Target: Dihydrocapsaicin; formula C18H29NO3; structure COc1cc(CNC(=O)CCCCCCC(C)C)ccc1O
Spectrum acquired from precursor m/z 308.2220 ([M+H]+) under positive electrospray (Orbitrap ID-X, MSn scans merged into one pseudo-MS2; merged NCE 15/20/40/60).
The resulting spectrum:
308.2223: 2
184.1698: 7
137.0597: 100
122.0362: 29
94.0413: 43
66.0464: 32
65.0385: 9
58.0287: 5
51.0230: 6
